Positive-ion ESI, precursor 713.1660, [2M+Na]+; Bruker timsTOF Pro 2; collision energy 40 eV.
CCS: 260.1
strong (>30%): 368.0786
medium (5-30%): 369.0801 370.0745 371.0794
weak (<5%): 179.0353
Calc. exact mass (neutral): 345.0880. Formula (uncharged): C17H16ClN3O3. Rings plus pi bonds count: 11.
